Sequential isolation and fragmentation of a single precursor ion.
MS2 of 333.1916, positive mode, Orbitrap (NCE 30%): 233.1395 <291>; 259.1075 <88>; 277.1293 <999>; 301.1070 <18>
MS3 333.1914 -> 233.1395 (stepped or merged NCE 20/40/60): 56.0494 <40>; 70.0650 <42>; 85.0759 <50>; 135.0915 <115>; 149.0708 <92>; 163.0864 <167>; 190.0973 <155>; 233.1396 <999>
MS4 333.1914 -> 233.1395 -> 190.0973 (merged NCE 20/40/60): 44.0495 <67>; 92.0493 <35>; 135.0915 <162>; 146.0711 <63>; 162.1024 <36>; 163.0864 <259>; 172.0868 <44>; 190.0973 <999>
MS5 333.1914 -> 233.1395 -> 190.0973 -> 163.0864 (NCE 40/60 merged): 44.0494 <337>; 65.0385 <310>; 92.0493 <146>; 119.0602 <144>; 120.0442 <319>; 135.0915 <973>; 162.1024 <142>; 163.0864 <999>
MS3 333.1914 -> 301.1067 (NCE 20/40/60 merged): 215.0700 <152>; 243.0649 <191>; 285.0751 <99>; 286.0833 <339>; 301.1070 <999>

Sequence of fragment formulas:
C17H25N4O3+ -(C5H8O2)-> C12H17N4O+ -(C2H5N)-> C10H12N3O+ -(CHN)-> C9H11N2O+
adduct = [M+H]+
formula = C17H24N4O3
smiles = CC1CC(=O)c2ncnc(N3CCN(C(=O)OC(C)(C)C)CC3)c21
